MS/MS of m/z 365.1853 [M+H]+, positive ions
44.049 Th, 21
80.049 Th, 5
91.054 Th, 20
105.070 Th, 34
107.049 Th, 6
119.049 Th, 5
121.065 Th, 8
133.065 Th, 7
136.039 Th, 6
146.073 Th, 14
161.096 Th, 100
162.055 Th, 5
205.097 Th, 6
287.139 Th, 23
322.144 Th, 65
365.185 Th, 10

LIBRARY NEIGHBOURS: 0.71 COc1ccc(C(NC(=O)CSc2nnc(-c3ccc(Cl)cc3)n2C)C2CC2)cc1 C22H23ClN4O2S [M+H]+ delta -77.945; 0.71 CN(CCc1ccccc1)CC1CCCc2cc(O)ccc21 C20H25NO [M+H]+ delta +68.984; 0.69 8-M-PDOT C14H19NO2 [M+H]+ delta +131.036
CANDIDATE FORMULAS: C22H24N2O3 (-1.8 ppm), C13H26FN6O3P (-2.1 ppm), C15H21FN8O2 (+2.4 ppm), C20H23F3N2O (+4.9 ppm); 31 CHNOPSFCl formulas within 5 ppm
FORMULA: C22H24N2O3
FRAGMENTS: 322.144 C20H20NO3+, 161.096 C11H13O+, 105.070 C8H9+
SMILES: COc1ccccc1C1(CNC(=O)C2CN(C)C(=O)c3ccccc32)CC1
INSTRUMENT: Orbitrap ID-X
COLLISION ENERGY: merged NCE 15/20/30/60
